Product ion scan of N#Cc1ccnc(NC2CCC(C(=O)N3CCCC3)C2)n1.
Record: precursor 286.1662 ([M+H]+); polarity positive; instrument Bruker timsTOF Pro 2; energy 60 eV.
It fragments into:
strong (>30%): 133.0512 [C6H5N4+] 121.0512 [C5H5N4+] 94.0402 [C4H4N3+]
medium (5-30%): 145.0507 [C7H5N4+] 106.0401 [C5H4N3+] 104.0246 [C5H2N3+] 98.0604 [C5H8NO+] 72.0807 [C4H10N+] 67.0544 [C5H7+] 67.0289
weak (<5%): 159.0666 [C8H7N4+] 65.0383 [C5H5+]
Collision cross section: 167.2
